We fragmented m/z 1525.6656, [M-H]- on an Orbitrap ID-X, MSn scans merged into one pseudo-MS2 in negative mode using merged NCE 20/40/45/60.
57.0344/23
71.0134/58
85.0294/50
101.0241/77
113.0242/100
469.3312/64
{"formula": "C70H110O36", "fragments": "113.0242 C5H5O3-, 101.0241 C4H5O3-, 85.0294 C4H5O2-, 71.0134 C3H3O2-, 57.0344 C3H5O-", "class": "Prenol lipids / Terpene glycosides", "smiles": "OC1C(O)C(CO)OC(OC2C(OC3CCC4(C)C(CCC5(C)C4CC=C4C6CC(C)(C)CCC6(C(=O)OC6OC(C)C(OC7OC(C)C(OC8OCC(O)C(O)C8O)C(O)C7O)C(OC7OC(C)C(O)C(O)C7O)C6O)C(O)CC45C)C3(C)C=O)OC(C(=O)O)C(O)C2OC2OCC(O)C(O)C2O)C1O"}
